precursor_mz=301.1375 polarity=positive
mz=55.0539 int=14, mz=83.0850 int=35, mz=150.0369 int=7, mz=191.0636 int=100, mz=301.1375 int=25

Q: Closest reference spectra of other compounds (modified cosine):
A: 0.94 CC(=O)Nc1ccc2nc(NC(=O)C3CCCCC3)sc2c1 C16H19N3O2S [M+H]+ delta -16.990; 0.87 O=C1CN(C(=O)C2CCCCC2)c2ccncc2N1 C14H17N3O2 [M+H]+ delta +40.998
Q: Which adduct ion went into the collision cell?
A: [M+H]+
Q: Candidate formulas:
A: C17H20N2OS (+2.0 ppm), C12H15F3N6 (-2.7 ppm), C15H25O2PS (-3.5 ppm), C22H17F (-4.0 ppm); 18 CHNOPSFCl formulas within 5 ppm
Q: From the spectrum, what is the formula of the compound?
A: C17H20N2OS
Q: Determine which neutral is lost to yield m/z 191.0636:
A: C7H10O
Q: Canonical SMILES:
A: Cc1nc(-c2cccc(NC(=O)C3CCCCC3)c2)cs1
Q: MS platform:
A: Orbitrap ID-X
Q: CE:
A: NCE 45%
